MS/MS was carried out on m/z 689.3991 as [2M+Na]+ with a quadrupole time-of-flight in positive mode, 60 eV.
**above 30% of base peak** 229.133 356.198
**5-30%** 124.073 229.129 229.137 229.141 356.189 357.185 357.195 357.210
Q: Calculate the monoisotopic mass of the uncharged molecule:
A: 333.2052
Q: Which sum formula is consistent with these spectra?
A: C18H27N3O3
Q: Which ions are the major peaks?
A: 229.133 C14H17N2O+; 124.073 C5H11NNaO+
Q: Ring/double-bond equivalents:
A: 7
Q: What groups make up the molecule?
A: methoxy; aniline nitrogen; urea; benzene ring; pyrrolidine
Q: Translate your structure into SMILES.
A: COc1cccc(N2CCC(CNC(=O)NCC3CCCO3)C2)c1
